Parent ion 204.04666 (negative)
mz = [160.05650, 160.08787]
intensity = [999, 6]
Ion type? [M-H]-. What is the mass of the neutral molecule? 205.0539. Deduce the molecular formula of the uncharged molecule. C11H8FNO2. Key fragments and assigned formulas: 160.05650 C10H7FN-. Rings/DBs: 8. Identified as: 8-fluoro-6-methylquinoline-3-carboxylic acid. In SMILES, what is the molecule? Cc1cc(F)c2ncc(C(=O)O)cc2c1. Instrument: Orbitrap ID-X. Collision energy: NCE 30.
